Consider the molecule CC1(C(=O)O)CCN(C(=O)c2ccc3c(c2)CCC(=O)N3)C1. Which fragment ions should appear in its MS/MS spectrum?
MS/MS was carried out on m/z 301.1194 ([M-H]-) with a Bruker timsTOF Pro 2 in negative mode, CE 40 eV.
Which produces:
s (above 30% of base peak): m/z 146.061
m (5-30%): m/z 257.131,189.067
w (below 5%): m/z 171.056,228.106,201.068
CCS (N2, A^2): 186.6
